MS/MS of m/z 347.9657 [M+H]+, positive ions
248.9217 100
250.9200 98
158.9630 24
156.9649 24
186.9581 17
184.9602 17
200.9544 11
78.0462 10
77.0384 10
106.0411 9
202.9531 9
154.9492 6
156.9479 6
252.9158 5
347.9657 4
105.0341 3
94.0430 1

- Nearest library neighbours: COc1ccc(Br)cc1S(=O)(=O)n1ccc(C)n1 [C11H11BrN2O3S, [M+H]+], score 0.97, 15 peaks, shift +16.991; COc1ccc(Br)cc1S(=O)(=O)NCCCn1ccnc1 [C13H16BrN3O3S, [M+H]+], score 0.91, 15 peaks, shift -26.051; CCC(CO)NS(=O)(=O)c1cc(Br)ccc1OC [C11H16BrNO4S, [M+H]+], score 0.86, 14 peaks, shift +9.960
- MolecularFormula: C10H10BrN3O4S
- Please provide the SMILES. COc1ccc(Br)cc1S(=O)(=O)Nc1noc(C)n1
- Which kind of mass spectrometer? Bruker timsTOF Pro 2
- Collision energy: 20 eV
- Collision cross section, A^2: 165.4
